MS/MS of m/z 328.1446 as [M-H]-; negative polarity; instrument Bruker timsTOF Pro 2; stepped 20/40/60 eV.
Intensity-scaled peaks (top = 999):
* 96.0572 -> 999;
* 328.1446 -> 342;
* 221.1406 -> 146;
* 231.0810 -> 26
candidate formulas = C13H23N5O3S (-0.9 ppm), C13H21ClFN7 (-3.7 ppm), C9H25ClN7O2P (+7.0 ppm), C10H22ClF2N7O (-7.2 ppm); 41 CHNOPSFCl formulas within 10 ppm
formula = C13H23N5O3S
fragments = 221.1406 C11H17N4O-; 96.0572 C4H6N3-
smiles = Cc1nc(C)n(C2CCCN(C(=O)CCNS(C)(=O)=O)C2)n1
